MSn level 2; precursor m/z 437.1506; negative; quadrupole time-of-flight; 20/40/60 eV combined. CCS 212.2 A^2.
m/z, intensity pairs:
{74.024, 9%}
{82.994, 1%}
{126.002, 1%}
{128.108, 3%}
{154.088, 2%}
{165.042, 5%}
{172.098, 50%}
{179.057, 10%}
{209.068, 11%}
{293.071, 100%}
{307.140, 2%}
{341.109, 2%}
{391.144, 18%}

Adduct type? [M+HCOO]-. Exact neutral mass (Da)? 392.1518. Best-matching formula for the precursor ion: C19H25N4O6S-. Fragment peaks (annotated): 391.144 C18H23N4O4S-; 293.071 C12H13N4O3S-; 209.068 C8H9N4O3-; 179.057 C7H7N4O2-. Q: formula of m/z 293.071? C12H13N4O3S-. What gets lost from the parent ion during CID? CH2O2 (formic acid from the adduct) to 391.144. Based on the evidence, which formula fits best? C18H24N4O4S. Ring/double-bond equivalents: 9. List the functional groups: amide; morpholine; thiophene. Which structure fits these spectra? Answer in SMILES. CC(C)(C)CC(=O)NCC(=O)N1CCOCC1c1nnc(-c2cccs2)o1.
